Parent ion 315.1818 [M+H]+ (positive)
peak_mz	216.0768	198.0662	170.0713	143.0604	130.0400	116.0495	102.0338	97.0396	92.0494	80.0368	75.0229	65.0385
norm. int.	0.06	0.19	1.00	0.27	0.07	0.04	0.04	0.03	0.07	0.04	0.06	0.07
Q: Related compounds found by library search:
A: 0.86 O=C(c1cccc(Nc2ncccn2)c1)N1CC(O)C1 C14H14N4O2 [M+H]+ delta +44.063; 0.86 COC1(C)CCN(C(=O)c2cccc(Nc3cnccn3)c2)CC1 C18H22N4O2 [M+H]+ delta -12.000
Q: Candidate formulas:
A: C17H22N4O2 (+0.8 ppm), C14H26ClF3N2 (+2.7 ppm), C14H23FN4O3 (-2.8 ppm), C12H22F4N4O (+4.9 ppm); 14 CHNOPSFCl formulas within 5 ppm
Q: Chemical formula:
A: C17H22N4O2
Q: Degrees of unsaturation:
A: 9
Q: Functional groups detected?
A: amide; alcohol; aniline nitrogen; benzene ring; pyrimidine
Q: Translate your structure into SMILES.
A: CCC(C)C(CO)NC(=O)c1cccc(Nc2ncccn2)c1
Q: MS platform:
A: Orbitrap ID-X, MSn scans merged into one pseudo-MS2
Q: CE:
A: stepped or merged NCE 20/30/40/60
